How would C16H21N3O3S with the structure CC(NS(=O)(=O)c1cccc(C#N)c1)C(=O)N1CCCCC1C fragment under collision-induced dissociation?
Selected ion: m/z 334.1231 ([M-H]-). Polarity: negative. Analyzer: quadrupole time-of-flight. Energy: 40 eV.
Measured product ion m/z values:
**Abundant, >30%** 102.036, 116.051, 165.997, 207.024
**Less abundant, 5-30%** 143.062, 164.989, 334.123
**Low abundance, <5%** 117.022
